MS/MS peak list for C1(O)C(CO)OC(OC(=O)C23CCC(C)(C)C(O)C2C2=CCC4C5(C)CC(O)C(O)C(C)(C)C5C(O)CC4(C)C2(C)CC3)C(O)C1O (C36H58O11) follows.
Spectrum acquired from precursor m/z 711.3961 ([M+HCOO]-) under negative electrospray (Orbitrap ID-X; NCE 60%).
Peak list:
**Medium (5-30%)** 387.3062
**Tall (>30%)** 485.3263, 73.0292, 503.3365, 305.2110, 59.0135, 71.0499, 71.0135
